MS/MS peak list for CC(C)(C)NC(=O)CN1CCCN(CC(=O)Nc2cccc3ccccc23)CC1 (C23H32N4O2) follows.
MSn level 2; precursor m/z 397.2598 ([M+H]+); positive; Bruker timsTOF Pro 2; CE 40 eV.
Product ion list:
moz:112.1001; int:84; annotation:C6H12N2+
moz:125.1078; int:100; annotation:C7H13N2+
moz:156.0813; int:49; annotation:C11H10N+
moz:222.0918; int:48; annotation:C15H12NO+
moz:226.1918; int:79; annotation:C12H24N3O+
moz:227.1183; int:60; annotation:C14H15N2O+
moz:253.1337; int:44; annotation:C16H17N2O+
moz:296.1763; int:86; annotation:C18H22N3O+
Ion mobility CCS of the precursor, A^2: 201.7
